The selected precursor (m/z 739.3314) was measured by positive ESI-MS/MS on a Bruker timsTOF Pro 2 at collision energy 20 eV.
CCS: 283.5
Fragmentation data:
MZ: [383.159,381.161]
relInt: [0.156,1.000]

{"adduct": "[2M+Na]+", "formula": "C20H26N2O2S"}
